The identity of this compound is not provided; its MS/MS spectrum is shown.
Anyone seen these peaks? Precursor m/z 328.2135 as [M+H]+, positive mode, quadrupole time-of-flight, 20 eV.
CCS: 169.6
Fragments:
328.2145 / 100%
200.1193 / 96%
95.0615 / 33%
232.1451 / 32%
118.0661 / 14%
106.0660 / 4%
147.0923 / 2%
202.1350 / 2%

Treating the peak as [M+H]+ leaves a neutral of 328.2135 - 1.0073 = 327.2062 Da.
Tolerance 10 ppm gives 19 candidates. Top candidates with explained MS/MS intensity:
C18H25N5O +1.0 ppm, 100%
C15H26FN5O2 -2.5 ppm, 29%
C10H29N7O3S +2.9 ppm, 52%
C16H30N3O2P -4.1 ppm, 29%
C15H29N5OS -9.3 ppm, 29%
Selected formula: C18H25N5O (error +1.0 ppm, RDBE 9).
Sub-formulas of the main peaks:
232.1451 C13H18N3O+, loss of C5H8N2
200.1193 C12H14N3+, loss of C6H12N2O
118.0661 C8H8N+, loss of C10H18N4O
106.0660 C7H8N+, loss of C11H18N4O
95.0615 C5H7N2+, loss of C13H19N3O
Portions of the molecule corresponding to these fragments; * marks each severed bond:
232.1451 *Nc1cccc(CN2CCN(C(C)=O)CC2)c1
200.1193 *Cc1cccc(NCc2ccnn2C)c1
118.0661 *CNc1cccc(C*)c1
95.0615 *Cc1ccnn1C
With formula C18H25N5O, the structure that explains the spectrum is CC(=O)N1CCN(Cc2cccc(NCc3ccnn3C)c2)CC1.
